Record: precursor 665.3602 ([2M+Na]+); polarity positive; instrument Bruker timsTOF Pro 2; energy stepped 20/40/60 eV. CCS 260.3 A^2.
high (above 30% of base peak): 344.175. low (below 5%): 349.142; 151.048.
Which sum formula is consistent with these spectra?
C17H24FN3O2
Formula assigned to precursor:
C34H48F2N6NaO4+
What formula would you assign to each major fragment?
344.175 C17H24FN3NaO2+
Which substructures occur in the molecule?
amide, urea, benzene ring, aryl fluoride
Identified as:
2-({[cyclopentyl(2-fluorophenyl)methyl]carbamoyl}amino)-N-ethylacetamide
Assigned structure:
CCNC(=O)CNC(=O)NC(c1ccccc1F)C1CCCC1
